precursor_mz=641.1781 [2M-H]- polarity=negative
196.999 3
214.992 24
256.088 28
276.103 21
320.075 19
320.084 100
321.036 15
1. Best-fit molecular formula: C15H13F2N3O3
2. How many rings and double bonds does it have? 10
3. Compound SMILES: c1cc(F)c(F)cc1C1CC1C(=O)Nc1cnn(CC(=O)O)c1
4. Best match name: 2-{4-[2-(3,4-difluorophenyl)cyclopropaneamido]-1H-pyrazol-1-yl}acetic acid
5. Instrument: Bruker timsTOF Pro 2
6. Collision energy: stepped 20/40/60 eV
7. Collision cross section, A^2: 242.8
